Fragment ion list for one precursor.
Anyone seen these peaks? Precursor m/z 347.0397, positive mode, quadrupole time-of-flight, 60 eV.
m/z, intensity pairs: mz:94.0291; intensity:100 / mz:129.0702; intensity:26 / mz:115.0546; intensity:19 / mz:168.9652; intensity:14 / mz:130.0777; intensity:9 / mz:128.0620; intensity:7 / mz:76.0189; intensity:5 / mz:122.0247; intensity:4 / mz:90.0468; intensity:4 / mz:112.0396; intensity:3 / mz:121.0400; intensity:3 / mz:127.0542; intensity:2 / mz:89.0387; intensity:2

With [M+H]+ as the ion type, we get M = 347.0397 - 1.0073 = 346.0324.
Allowing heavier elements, C16H15BrN2O2 fits at +2.1 ppm (RDBE 10).
Product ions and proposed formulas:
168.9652 C7H6Br+, loss of C9H10N2O2
130.0777 C10H10+, loss of C6H6BrN2O2
129.0702 C10H9+, loss of C6H7BrN2O2
128.0620 C10H8+, loss of C6H8BrN2O2
115.0546 C9H7+, loss of C7H9BrN2O2
94.0291 C5H4NO+, loss of C11H12BrNO
76.0189 C5H2N+, loss of C11H14BrNO2
Matched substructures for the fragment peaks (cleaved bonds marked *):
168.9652 *Cc1ccccc1Br
94.0291 *c1cc(O)ccn1
76.0189 *c1ccnc(*)c1
The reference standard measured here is 2-{3-[(2-bromophenyl)methyl]azetidine-1-carbonyl}pyridin-4-ol, C16H15BrN2O2, O=C(c1cc(O)ccn1)N1CC(Cc2ccccc2Br)C1.
